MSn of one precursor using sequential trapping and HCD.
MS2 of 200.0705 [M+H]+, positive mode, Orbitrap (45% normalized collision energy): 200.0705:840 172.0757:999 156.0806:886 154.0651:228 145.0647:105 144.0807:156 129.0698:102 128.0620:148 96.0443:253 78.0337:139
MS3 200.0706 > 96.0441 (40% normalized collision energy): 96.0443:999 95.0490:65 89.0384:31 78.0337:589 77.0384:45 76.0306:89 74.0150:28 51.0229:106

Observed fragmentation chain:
C12H10NO2+ -(C7H4O)-> C5H6NO+
{"formula": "C12H9NO2", "smiles": "O=C(O)c1ccncc1-c1ccccc1", "name": "3-Phenylisonicotinic acid"}
